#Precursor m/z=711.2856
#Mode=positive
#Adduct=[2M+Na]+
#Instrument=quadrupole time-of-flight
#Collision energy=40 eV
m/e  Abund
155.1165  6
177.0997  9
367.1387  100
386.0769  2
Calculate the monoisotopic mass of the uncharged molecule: 344.1485
Molecular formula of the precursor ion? C34H40N8NaO8+
Main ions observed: 177.0997 C8H14N2NaO+
Give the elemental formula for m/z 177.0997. C8H14N2NaO+
What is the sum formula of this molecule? C17H20N4O4
Sum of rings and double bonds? 10
Groups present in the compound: lactam; tertiary amine; benzene ring
Give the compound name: 1-[2-({[3-(1,3-dioxaindan-5-yl)-1,2,4-oxadiazol-5-yl]methyl}(methyl)amino)ethyl]pyrrolidin-2-one
Structure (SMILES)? CN(CCN1CCCC1=O)Cc1nc(-c2ccc3c(c2)OCO3)no1
